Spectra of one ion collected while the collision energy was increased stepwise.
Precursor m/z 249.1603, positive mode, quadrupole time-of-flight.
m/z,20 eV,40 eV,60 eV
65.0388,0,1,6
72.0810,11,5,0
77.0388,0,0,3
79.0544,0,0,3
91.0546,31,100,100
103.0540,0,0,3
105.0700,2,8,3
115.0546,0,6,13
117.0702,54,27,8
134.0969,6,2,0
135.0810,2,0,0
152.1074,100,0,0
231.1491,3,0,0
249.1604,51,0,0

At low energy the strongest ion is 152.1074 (C9H14NO+), but at high energy 91.0546 (C7H7+) outgrows it.
Question: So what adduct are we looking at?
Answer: [M+H]+
Question: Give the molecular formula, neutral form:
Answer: C14H20N2O2
Question: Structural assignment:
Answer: C=C(C)CNC(=O)NC(CO)Cc1ccccc1
